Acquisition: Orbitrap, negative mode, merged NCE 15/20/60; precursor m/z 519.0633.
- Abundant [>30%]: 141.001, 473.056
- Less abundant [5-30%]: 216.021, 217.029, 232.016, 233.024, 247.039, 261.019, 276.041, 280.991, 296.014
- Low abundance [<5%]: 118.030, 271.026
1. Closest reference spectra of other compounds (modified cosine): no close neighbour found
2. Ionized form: [M+HCOO]-
3. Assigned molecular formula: C22H19ClN2O6S
4. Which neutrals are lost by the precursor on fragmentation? CH2O2 (formic acid from the adduct) to 473.056
5. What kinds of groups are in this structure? amide, methoxy, aniline nitrogen, sulfonamide, benzene ring, aryl chloride
6. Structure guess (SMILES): COc1ccc(Cl)cc1N(CC(=O)Nc1ccc2c(c1)OCO2)S(=O)(=O)c1ccccc1
